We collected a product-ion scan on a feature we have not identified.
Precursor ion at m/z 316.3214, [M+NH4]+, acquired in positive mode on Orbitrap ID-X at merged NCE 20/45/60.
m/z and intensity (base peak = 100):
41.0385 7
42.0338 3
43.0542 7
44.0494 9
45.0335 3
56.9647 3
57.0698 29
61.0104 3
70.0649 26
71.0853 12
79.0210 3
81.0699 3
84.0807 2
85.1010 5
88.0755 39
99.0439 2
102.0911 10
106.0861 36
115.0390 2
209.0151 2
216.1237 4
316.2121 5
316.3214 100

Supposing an [M+NH4]+ ion, M works out to 316.3214 - 18.0338 = 298.2876 Da.
Within 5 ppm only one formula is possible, C19H38O2, with an error of +1.3 ppm and RDBE 1.
Fragment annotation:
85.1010 C6H13+, loss of C13H29NO2
71.0853 C5H11+, loss of C14H31NO2
57.0698 C4H9+, loss of C15H33NO2; butyl cation
43.0542 C3H7+, loss of C16H35NO2
41.0385 C3H5+, loss of C16H37NO2
Fragmentation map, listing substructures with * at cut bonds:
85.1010 *CCCCCC
71.0853 *CCCCC
57.0698 *CCCC
Confirmed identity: Methyl stearate, C19H38O2, CCCCCCCCCCCCCCCCCC(=O)OC
Predicted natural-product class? Fatty acids / Fatty esters
Organisms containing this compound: Vaccinium vitis-idaea, Pueraria montana, Cinnamomum philippinense, among others
